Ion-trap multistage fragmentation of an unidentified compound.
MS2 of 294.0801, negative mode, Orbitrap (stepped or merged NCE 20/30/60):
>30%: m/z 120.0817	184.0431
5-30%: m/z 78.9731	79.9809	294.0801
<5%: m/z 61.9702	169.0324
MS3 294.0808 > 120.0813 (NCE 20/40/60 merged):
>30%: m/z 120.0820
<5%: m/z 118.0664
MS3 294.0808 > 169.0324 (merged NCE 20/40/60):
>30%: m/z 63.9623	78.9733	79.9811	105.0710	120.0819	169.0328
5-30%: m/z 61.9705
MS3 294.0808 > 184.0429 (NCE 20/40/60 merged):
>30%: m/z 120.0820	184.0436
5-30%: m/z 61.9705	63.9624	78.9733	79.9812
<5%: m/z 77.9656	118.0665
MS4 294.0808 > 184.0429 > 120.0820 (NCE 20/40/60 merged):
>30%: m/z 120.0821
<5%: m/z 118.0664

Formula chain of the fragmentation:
C14H16NO4S- -(C6H7NO2)-> C8H9O2S-
C14H16NO4S- -(C6H6O2)-> C8H10NO2S-
adduct	[M-H]-
formula	C14H17NO4S
smiles	Cc1ccc(S(=O)(=O)NC2C=CC(C(=O)O)C2)cc1C
name	4-(3,4-dimethylbenzenesulfonamido)cyclopent-2-ene-1-carboxylic acid
